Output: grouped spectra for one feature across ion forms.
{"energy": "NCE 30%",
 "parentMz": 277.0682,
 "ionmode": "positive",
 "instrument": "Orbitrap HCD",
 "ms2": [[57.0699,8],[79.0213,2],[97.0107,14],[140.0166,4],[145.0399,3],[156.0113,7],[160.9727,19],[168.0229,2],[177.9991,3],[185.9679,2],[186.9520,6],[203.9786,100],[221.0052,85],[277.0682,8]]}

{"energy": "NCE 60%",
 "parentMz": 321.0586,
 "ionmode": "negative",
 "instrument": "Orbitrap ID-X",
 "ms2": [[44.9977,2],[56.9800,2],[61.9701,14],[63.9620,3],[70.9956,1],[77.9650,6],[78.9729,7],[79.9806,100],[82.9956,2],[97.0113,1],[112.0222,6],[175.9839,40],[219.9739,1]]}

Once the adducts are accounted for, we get 276.0609 from 277.0682 as [M+H]+, 276.0604 from 321.0586 as [M+HCOO]-.
1. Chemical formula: C10H16N2O3S2
2. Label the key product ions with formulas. from the [M+HCOO]- precursor, 175.9839 C5H6NO2S2-, 79.9806 H2NO2S-, 78.9729 HNO2S-, 77.9650 NO2S-, 61.9701 NOS-
3. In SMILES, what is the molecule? CCC(C)NC(=O)c1cc(S(N)(=O)=O)c(C)s1
